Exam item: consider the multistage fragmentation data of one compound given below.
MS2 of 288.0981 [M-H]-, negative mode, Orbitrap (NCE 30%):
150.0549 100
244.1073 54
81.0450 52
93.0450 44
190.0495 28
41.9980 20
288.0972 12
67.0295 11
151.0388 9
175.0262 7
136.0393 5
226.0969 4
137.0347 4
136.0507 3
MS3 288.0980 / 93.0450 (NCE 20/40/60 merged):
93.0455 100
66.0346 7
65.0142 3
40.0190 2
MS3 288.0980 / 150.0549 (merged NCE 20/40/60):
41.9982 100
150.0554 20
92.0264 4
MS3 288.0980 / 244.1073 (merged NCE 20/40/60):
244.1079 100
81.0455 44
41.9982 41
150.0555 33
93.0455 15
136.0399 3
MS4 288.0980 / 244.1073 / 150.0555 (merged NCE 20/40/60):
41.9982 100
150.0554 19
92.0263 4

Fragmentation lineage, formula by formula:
C14H14N3O4-, minus C9H9NO4 gives C5H5N2-
C14H14N3O4-, minus C6H6N2O2 gives C8H8NO2-
C14H14N3O4-, minus CO2 gives C13H14N3O2-, minus C5H6N2 gives C8H8NO2-
1. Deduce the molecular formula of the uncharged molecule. C14H15N3O4
2. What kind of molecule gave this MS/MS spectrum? Organic acids and derivatives > Carboxylic acids and derivatives > Amino acids, peptides, and analogues
3. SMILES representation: c1ncc(CC(NC(=O)c2ccc(OC)cc2)C(=O)O)[nH]1
